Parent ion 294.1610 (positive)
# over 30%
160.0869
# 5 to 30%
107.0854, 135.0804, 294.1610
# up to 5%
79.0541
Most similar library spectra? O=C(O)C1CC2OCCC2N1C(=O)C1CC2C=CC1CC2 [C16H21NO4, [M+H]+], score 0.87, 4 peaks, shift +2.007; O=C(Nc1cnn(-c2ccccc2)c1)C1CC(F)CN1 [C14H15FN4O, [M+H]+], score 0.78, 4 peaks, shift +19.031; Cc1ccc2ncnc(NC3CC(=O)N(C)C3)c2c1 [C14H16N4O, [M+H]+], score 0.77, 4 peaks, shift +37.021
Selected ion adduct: [M+H]+
Neutral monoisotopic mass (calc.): 293.1528
Formulas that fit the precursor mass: C16H24NO2P (-2.5 ppm), C18H19N3O (+3.1 ppm), C8H20FN9S (-3.1 ppm), C8H17F2N9O (+4.5 ppm), C12H21F2N3O3 (-4.7 ppm); 9 CHNOPSFCl formulas within 5 ppm
So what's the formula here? C18H19N3O
Looking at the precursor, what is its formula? C18H20N3O+
What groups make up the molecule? amide; benzene ring; pyrazole
Resolved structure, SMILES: C1=CC2CCC1CC2C(=O)Nc1[nH]ncc1-c1ccccc1
Any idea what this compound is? rac-(1R,2R,4R)-N-(4-phenyl-1H-pyrazol-5-yl)bicyclo[2.2.2]oct-5-ene-2-carboxamide
Which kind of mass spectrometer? Orbitrap ID-X
Energy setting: 15% (normalized)
